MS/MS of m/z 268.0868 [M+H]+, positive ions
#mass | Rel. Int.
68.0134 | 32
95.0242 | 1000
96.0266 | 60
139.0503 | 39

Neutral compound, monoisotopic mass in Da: 267.0790. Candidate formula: C10H13N5O2S. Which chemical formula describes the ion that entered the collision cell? C10H14N5O2S+. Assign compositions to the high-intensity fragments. 139.0503 C6H7N2O2+, 95.0242 C4H3N2O+. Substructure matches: amide, alcohol, pyrazole. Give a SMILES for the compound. CCc1nnc(NC(=O)c2cnn(CCO)c2)s1. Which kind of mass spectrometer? Bruker timsTOF Pro 2. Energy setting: 60 eV. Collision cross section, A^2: 162.4.
